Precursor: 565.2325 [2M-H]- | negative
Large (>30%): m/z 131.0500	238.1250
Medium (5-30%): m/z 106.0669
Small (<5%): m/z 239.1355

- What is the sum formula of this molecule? C17H17NO3
- Functional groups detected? carboxylic acid, amide, benzene ring
- Identify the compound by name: 2-{3-[2-(4-methylphenyl)acetamido]phenyl}acetic acid
- Elucidated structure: c1ccc(NC(=O)Cc2ccc(C)cc2)cc1CC(=O)O
- MS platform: Bruker timsTOF Pro 2
- Collision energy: 40 eV
- Collision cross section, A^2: 225.2
